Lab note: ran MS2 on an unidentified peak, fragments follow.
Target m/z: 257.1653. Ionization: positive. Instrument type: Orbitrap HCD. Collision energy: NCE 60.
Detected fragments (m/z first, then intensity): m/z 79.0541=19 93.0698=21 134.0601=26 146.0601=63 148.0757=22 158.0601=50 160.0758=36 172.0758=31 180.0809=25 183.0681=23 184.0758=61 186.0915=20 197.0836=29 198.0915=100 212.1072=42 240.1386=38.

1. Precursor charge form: [M+H]+
2. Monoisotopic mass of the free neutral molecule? 256.1576
3. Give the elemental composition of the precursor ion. C16H21N2O+
4. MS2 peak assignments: 212.1072 C14H14NO+, 198.0915 C13H12NO+, 184.0758 C12H10NO+, 158.0601 C10H8NO+, 146.0601 C9H8NO+
5. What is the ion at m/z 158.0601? C10H8NO+
6. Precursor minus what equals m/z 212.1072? C2H7N
7. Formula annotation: C16H20N2O
8. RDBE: 8
9. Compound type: Phenanthrolines
10. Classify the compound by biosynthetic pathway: Alkaloids; Pseudoalkaloids
11. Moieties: secondary amine, pyridine, piperidine
12. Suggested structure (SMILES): CC1=CC2Cc3[nH]c(=O)ccc3C3(C1)NCCCC23
13. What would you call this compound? huperzine b
14. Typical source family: Lycopodiaceae
